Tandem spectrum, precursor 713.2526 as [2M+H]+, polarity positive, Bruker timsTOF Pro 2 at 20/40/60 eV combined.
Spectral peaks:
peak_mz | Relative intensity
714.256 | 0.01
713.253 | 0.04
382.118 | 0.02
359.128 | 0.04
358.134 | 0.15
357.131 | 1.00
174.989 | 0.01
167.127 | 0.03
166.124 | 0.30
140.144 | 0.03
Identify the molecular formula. C16H24N2O3S2
Major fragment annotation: 166.124 C10H16NO+
Q: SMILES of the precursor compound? CS(=O)(=O)c1ccc(CNC(=O)N2CCC(C3CCCC3)C2)s1
